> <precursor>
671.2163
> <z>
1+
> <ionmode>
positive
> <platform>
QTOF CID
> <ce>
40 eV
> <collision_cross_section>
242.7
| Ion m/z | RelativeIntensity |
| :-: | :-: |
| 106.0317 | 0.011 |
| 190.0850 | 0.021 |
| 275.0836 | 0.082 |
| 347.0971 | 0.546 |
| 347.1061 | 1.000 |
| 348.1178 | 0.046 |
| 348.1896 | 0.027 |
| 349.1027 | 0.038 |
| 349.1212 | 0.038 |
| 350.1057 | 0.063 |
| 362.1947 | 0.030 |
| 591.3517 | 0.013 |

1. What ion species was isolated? [2M+Na]+
2. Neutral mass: 324.1144
3. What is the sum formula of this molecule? C15H20N2O4S
4. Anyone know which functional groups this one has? lactone; tertiary amine; sulfonamide; benzene ring; piperidine
5. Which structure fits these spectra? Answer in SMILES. O=C1OCCC1N1CCCC(NS(=O)(=O)c2ccccc2)C1
